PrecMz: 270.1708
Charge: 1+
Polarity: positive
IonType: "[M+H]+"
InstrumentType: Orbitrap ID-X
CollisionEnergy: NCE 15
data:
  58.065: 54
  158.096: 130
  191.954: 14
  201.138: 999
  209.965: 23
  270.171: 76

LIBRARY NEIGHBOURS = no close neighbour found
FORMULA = C15H19N5
PRECURSOR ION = C15H20N5+
FRAGMENTS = 201.138 C13H17N2+, 158.096 C11H12N+, 58.065 C3H8N+
SMILES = CN(C)CCc1c[nH]c2ccc(Cn3cncn3)cc12
NAME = rizatriptan
